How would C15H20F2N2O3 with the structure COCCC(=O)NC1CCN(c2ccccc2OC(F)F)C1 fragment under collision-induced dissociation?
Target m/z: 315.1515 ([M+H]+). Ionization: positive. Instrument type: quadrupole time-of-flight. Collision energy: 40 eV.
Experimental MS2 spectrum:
Mz = [96.045, 124.077, 128.072, 144.082, 152.052, 156.103, 160.077, 161.072, 172.077, 189.103, 192.083, 212.089];
ab = [0.09, 0.11, 0.11, 0.11, 0.25, 0.09, 0.09, 0.11, 1.00, 0.08, 0.14, 0.88];
annotation = ["", "", "C6H10NO2+", "", "", "C8H14NO2+", "", "", "", "", "", "C11H12F2NO+"]
CCS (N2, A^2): 167.0
